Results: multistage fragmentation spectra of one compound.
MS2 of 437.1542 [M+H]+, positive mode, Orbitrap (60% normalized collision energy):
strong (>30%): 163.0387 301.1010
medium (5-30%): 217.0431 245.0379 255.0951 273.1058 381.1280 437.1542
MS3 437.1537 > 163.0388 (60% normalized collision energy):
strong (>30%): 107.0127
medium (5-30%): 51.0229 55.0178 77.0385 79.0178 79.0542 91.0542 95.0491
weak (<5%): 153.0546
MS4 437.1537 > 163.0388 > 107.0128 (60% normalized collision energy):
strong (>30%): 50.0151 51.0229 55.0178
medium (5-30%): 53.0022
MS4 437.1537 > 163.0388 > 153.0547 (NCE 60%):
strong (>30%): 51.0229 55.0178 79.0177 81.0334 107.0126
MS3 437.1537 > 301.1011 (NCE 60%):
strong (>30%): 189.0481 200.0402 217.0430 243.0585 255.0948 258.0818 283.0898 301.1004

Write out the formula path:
C24H25N2O4S+ -(C15H18N2OS)-> C9H7O3+ -(C3H4O)-> C6H3O2+
formula: C24H24N2O4S
smiles: CCc1c2c(nc3sc(C(=O)c4ccc5c(c4)OCCO5)c(N)c13)CC(C)(C)CC2=O
